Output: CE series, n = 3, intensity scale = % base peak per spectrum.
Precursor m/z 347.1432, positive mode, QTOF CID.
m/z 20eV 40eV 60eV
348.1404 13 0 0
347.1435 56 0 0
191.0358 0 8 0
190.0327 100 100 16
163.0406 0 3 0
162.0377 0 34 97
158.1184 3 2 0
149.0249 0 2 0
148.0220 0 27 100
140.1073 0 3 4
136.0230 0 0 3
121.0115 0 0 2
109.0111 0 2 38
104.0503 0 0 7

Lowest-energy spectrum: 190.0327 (C10H8NOS+) on top. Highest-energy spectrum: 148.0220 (C8H6NS+) on top.
1. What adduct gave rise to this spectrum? [M+H]+
2. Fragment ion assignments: 190.0327 C10H8NOS+, 162.0377 C9H8NS+, 148.0220 C8H6NS+
3. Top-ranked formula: C18H22N2O3S
4. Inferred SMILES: O=C(O)CCC1CCCCN1C(=O)CCc1nc2ccccc2s1
